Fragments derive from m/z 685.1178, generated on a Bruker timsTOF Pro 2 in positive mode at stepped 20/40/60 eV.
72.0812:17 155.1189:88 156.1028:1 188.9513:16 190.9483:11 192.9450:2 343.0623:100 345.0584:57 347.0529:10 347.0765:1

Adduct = [2M+H]+
Neutral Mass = 342.0538
Formula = C15H16Cl2N2O3
Groups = amide; lactam; phenol; benzene ring; aryl chloride
Smiles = Clc1cc(Cl)cc(O)c1C(=O)NCC1CC(=O)N(C2CC2)C1
Name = 2,4-dichloro-N-[(1-cyclopropyl-5-oxopyrrolidin-3-yl)methyl]-6-hydroxybenzamide
